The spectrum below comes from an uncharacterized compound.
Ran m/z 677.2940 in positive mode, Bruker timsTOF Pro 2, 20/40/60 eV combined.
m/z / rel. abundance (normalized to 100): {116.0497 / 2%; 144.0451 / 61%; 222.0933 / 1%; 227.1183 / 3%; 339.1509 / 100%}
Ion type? [2M+H]+. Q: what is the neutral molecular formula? C20H19FN2O2. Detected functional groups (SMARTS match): amide; benzene ring; indole; pyrrolidine; aryl fluoride. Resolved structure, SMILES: c12[nH]ccc1cccc2C(=O)N1CCCC1COc1ccc(F)cc1. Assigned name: 7-{2-[(4-fluorophenoxy)methyl]pyrrolidine-1-carbonyl}-1H-indole.
